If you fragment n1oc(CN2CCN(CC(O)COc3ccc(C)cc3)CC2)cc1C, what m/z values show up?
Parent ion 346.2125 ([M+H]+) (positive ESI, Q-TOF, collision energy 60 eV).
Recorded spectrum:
68.0495 27 C4H6N+
70.0652 50 C4H8N+
77.0384 12 C6H5+
82.0652 14 C5H8N+
83.0606 26 C4H7N2+
84.0682 16 C4H8N2+
84.0809 8 C5H10N+
85.0757 8 C4H9N2+
91.0543 48 C7H7+
93.0693 6 C7H9+
94.0650 7 C6H8N+
96.0445 100 C5H6NO+
97.0762 39 C5H9N2+
98.0839 55 C5H10N2+
99.0917 73 C5H11N2+
110.0599 7 C6H8NO+
111.0920 14 C6H11N2+
117.0699 6 C9H9+
119.0859 10 C9H11+
151.0877 7 C8H11N2O+
